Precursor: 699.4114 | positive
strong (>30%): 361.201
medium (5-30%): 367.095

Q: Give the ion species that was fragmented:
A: [2M+Na]+
Q: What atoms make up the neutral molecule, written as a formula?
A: C20H26N4O
Q: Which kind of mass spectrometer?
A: Bruker timsTOF Pro 2
Q: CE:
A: 20/40/60 eV combined
Q: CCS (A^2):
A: 253.6
